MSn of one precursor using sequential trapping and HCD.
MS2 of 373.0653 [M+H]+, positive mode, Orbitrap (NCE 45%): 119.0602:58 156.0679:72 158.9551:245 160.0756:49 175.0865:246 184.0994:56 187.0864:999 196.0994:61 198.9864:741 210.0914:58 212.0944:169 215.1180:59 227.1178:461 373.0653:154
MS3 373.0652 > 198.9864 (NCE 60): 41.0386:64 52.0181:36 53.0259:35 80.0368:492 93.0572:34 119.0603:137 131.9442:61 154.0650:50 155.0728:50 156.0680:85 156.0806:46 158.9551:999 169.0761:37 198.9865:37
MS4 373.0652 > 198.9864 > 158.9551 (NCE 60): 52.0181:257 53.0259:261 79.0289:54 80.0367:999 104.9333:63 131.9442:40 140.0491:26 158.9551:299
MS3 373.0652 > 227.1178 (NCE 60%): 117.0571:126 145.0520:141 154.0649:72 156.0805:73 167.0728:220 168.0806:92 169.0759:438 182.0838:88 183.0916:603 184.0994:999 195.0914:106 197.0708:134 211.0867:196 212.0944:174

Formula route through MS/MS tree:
C17H18BrN4O+ -(C10H10N2O)-> C7H8BrN2+ -(C3H4)-> C4H4BrN2+
C17H18BrN4O+ -(C3H3BrN2)-> C14H15N2O+
Q: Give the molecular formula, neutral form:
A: C17H17BrN4O
Q: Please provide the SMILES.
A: c12cc(OC)ccc1nccc2N1CC(Cn2cc(Br)cn2)C1
